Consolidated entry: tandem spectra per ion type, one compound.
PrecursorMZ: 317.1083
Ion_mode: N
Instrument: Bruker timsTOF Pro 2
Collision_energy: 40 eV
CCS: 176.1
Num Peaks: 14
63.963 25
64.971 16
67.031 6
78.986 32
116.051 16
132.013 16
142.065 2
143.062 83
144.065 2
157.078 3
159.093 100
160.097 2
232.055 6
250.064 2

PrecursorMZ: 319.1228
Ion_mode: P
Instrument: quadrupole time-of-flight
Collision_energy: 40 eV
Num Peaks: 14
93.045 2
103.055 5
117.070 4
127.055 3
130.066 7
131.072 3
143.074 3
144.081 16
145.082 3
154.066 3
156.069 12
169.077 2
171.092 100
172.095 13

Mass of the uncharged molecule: 318.1156 from 317.1083 as [M-H]-; 318.1155 from 319.1228 as [M+H]+.
Molecular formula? C15H18N4O2S. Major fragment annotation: from the [M-H]- precursor, 159.093 C10H11N2-, 143.062 C9H7N2-, 78.986 CH3O2S-, 64.971 HO2S-, 63.963 O2S-. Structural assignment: c1(-n2cccn2)cccc(C(C)NS(=O)(=O)CCCC#N)c1.
